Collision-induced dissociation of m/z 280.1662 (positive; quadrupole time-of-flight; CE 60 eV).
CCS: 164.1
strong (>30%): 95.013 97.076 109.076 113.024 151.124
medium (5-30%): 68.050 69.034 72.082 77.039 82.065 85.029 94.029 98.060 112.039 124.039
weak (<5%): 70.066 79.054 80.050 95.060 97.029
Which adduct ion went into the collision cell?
[M+H]+
Mass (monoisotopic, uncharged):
279.1583
What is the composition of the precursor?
C14H22N3O3+
Peak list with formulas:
151.124 C9H15N2+, 124.039 C6H6NO2+, 113.024 C5H5O3+, 109.076 C6H9N2+, 97.076 C5H9N2+, 95.013 C5H3O2+, 94.029 C5H4NO+, 69.034 C4H5O+
Interpret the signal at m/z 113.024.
C5H5O3+
Neutral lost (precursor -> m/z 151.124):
C5H7NO3
Chemical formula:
C14H21N3O3
In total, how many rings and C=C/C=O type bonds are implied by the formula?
6
Which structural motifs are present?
carboxylic acid, amide, pyrazole
Structure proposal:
Cc1cc(C)n(CC(C)CNC(=O)C2(C(=O)O)CC2)n1
